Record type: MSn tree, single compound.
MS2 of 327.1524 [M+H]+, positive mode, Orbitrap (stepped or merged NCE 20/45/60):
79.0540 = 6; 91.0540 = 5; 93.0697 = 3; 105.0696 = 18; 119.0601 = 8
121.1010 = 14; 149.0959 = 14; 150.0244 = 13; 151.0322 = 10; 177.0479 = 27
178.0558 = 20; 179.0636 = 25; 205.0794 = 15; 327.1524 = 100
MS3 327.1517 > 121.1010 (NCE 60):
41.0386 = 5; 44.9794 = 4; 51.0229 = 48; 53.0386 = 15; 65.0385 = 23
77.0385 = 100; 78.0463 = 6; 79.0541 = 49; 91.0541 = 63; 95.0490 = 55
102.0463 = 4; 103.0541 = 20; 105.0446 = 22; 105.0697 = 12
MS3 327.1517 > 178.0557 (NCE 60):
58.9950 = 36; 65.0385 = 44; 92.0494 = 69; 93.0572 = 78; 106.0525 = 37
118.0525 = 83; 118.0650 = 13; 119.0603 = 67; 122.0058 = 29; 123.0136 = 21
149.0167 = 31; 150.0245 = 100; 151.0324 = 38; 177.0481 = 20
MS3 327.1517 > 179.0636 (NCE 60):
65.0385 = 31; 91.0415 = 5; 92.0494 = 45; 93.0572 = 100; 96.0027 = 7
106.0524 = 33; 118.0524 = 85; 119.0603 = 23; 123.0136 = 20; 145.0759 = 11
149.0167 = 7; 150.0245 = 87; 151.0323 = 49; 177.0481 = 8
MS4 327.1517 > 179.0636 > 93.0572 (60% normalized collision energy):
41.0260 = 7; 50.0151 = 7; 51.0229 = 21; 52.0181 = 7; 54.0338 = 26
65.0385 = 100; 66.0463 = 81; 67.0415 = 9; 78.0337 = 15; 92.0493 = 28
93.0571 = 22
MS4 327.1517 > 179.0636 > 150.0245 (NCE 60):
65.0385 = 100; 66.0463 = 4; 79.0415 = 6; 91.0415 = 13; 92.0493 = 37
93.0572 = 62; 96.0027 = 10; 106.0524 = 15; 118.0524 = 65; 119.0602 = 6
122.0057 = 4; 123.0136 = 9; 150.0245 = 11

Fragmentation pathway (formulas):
C19H23N2OS+ -(C10H10N2OS)-> C9H13+
C19H23N2OS+ -(C10H13O)-> C9H10N2S+
C19H23N2OS+ -(C10H12O)-> C9H11N2S+ -(C2H5)-> C7H6N2S+
{"formula": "C19H22N2OS", "smiles": "CCn1c(SCCOc2ccc(C)c(C)c2)nc2ccccc21"}
